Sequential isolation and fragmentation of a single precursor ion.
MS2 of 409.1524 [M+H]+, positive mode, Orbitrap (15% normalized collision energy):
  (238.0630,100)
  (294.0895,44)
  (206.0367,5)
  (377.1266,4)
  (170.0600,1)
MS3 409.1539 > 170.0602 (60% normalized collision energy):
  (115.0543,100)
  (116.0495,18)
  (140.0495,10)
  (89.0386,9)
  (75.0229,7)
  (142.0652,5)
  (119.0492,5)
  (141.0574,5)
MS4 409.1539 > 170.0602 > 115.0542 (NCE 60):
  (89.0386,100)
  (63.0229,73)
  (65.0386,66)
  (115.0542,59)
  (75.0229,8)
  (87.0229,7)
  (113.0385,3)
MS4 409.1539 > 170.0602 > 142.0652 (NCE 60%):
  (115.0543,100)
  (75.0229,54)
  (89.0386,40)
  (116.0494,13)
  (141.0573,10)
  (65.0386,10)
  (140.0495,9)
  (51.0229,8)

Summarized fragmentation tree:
C20H26ClN2O5+ -(C9H18ClNO4)-> C11H8NO+ -(C2HNO)-> C9H7+
C20H26ClN2O5+ -(C9H18ClNO4)-> C11H8NO+ -(CO)-> C10H8N+
Formula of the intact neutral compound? C20H25ClN2O5. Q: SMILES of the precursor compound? CCOC(=O)C1=C(COCCN)NC(C)=C(C(=O)OC)C1c1ccccc1Cl. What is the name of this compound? Levamlodipine.
